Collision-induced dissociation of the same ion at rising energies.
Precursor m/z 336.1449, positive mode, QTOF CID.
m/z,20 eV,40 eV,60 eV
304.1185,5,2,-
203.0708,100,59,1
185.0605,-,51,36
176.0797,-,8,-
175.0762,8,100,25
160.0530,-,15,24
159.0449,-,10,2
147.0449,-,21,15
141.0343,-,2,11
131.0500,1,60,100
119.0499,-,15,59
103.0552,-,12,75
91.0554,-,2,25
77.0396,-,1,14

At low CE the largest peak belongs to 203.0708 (C12H11O3+); by high CE, 131.0500 (C9H7O+) is largest.
1. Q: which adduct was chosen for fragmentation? [M+H]+
2. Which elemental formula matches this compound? C17H21NO6
3. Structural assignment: COCCN(CC(=O)O)C(=O)C1CC1c1ccc2c(c1)OCCO2
4. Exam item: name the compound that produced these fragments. 2-{1-[2-(2,3-dihydro-1,4-benzodioxin-6-yl)cyclopropyl]-N-(2-methoxyethyl)formamido}acetic acid
